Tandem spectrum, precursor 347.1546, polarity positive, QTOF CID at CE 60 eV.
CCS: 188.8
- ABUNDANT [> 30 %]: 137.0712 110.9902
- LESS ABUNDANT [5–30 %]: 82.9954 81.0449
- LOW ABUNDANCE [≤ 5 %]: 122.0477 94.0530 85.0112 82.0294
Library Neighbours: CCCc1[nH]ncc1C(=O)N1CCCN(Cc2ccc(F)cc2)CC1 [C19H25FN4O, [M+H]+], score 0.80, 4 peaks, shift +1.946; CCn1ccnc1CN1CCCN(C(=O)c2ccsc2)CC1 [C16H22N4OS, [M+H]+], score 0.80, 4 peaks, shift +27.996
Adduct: [M+H]+
Formula: C17H22N4O2S
Precursor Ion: C17H23N4O2S+
Rdbe: 9
Smiles: N(C(=O)c1ccsc1)C1CCN(C(=O)c2cc(CC)nn2C)CC1
Name: N-[1-(3-ethyl-1-methyl-1H-pyrazole-5-carbonyl)piperidin-4-yl]thiophene-3-carboxamide
